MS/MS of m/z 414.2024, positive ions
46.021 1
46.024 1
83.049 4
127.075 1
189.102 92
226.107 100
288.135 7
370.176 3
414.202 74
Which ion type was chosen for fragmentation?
[M+H]+
Possible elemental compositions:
C22H27N3O5 (+0.1 ppm), C13H29FN7O5P (-0.1 ppm), C19H31ClF3NO3 (+1.6 ppm), C17H36ClN3O2S2 (+3.3 ppm), C15H24FN9O4 (+3.9 ppm); 45 CHNOPSFCl formulas within 5 ppm
Identify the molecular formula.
C22H27N3O5
RDBE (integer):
11
What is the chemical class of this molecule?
Azaspirodecane derivatives
What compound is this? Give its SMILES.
CC(=O)N1CCc2cc(N3CC(C(=O)N4CCC5(CC4)OCCO5)CC3=O)ccc21
Substance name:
1-(1-ACETYL-2,3-DIHYDRO-1H-INDOL-5-YL)-4-{1,4-DIOXA-8-AZASPIRO[4.5]DECANE-8-CARBONYL}PYRROLIDIN-2-ONE
Instrument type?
Orbitrap ID-X
Collision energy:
20% (normalized)
